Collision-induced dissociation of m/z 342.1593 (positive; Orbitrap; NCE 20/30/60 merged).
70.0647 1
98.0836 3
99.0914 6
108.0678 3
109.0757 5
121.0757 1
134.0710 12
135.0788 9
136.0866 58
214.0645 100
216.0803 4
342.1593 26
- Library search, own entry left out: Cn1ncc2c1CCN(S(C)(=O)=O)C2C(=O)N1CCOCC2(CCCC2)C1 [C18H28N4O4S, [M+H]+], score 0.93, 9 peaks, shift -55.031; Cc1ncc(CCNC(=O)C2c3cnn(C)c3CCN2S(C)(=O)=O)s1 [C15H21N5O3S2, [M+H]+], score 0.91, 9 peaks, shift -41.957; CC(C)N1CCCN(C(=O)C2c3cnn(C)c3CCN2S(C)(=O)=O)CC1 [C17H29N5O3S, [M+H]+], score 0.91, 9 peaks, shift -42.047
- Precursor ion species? [M+H]+
- Elemental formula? C14H23N5O3S
- Annotate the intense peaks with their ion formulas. 214.0645 C8H12N3O2S+, 136.0866 C7H10N3+, 135.0788 C7H9N3+, 134.0710 C7H8N3+, 99.0914 C5H11N2+
- Output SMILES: CN1CCN(C(=O)C2c3cnn(C)c3CCN2S(C)(=O)=O)CC1
